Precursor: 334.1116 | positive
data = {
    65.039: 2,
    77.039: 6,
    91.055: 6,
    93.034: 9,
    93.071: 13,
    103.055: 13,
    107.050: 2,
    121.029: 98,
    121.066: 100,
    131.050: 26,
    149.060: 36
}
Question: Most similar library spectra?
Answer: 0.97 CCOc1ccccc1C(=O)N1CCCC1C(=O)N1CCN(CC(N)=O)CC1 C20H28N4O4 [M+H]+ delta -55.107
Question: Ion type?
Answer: [M+H]+
Question: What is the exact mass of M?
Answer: 333.1035
Question: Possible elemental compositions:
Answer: C11H18F3NO7 (+2.4 ppm), C17H19NO4S (+2.5 ppm), C9H15F4N5O4 (-5.1 ppm), C7H21Cl2N9S (+7.7 ppm), C13H23Cl2F2NO2 (-9.2 ppm); 68 CHNOPSFCl formulas within 10 ppm
Question: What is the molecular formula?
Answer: C17H19NO4S
Question: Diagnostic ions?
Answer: 77.039 = phenyl
Question: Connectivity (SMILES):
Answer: c1cccc(C(=O)NCCS(=O)(=O)c2ccccc2)c1OCC
Question: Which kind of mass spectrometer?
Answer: Bruker timsTOF Pro 2
Question: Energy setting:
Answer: 40 eV
Question: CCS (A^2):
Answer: 176.6
